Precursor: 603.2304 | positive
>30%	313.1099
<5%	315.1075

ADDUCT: [2M+Na]+
FORMULA: C14H18N4OS
INSTRUMENT: Bruker timsTOF Pro 2
COLLISION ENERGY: 20/40/60 eV combined
CCS: 240.7
